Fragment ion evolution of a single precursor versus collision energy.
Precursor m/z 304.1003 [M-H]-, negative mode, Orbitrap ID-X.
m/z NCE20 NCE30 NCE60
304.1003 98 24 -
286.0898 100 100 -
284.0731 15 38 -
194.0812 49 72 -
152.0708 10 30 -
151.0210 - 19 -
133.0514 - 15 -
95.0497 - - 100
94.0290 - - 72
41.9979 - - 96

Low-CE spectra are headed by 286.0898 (C16H16NO2S-); high-CE spectra are headed by 95.0497 (C6H7O-).
FRAGMENTS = 286.0898 C16H16NO2S-, 194.0812 C10H12NO3-, 152.0708 C8H10NO2-, 151.0210 C8H7OS-, 95.0497 C6H7O-, 41.9979 CNO-
FORMULA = C16H19NO3S
SMILES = Cc1cc(C(=O)NCC2(O)CCCc3sccc32)c(C)o1
